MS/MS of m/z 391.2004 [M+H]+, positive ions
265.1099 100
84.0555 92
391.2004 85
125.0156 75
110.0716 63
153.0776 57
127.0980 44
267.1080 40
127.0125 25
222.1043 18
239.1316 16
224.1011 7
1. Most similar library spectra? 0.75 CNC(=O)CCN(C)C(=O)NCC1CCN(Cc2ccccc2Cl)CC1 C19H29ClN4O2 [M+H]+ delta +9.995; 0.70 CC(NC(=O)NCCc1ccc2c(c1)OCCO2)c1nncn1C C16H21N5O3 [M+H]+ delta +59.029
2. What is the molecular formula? C19H27ClN6O
3. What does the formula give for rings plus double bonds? 9
4. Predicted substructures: tertiary amine, urea, benzene ring, piperidine, aryl chloride
5. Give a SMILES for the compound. C(=O)(NCC1CCN(Cc2ccccc2Cl)CC1)NC(C)c1nncn1C
6. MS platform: Bruker timsTOF Pro 2
7. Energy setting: 20/40/60 eV combined
8. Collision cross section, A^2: 186.2
